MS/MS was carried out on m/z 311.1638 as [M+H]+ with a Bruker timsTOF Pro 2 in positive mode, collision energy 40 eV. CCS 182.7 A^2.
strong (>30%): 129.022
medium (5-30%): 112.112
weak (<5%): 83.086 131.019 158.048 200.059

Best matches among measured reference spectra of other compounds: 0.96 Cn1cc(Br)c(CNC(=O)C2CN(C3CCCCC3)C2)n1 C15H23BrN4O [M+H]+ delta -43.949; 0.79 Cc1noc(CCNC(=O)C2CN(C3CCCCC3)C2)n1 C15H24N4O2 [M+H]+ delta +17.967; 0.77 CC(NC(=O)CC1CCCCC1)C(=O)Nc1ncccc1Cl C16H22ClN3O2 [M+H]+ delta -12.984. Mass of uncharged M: 310.1560. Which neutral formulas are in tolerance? C15H23ClN4O (+1.6 ppm), C16H18N6O (+7.5 ppm), C10H20F6N4 (-8.7 ppm), C18H19FN4 (-9.2 ppm); 32 CHNOPSFCl formulas within 10 ppm. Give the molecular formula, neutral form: C15H23ClN4O. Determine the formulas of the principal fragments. 129.022 C5H6ClN2+, 112.112 C7H14N+, 83.086 C6H11+. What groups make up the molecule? amide; tertiary amine; pyrazole; aryl chloride. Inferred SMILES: Cn1cc(Cl)c(CNC(=O)C2CN(C3CCCCC3)C2)n1. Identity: N-[(4-chloro-1-methyl-1H-pyrazol-3-yl)methyl]-1-cyclohexylazetidine-3-carboxamide.
